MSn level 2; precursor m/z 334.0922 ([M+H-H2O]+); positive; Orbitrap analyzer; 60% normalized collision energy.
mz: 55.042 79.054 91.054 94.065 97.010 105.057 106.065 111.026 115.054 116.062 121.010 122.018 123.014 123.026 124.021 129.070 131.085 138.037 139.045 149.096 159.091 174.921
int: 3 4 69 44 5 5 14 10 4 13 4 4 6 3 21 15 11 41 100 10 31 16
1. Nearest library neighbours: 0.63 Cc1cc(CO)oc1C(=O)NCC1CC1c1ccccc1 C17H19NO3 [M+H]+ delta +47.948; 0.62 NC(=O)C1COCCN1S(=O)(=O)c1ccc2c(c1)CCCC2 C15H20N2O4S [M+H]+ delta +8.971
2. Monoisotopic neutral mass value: 351.0963
3. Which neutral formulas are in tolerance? C10H15F6N5S (+0.7 ppm), C10H18FN7O2S2 (+2.1 ppm), C17H21NO3S2 (-2.3 ppm), C7H17ClF3N9S (-3.8 ppm); 46 CHNOPSFCl formulas within 5 ppm
4. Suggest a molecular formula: C17H21NO3S2
5. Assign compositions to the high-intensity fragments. 139.045 C7H9NS+; 138.037 C7H8NS+; 129.070 C10H9+; 124.021 C6H6NS+; 91.054 C7H7+
6. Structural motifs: alcohol, sulfonamide, benzene ring, thiophene
7. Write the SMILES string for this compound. O=S(=O)(NCC(C)(O)c1cccs1)c1ccc2c(c1)CCCC2
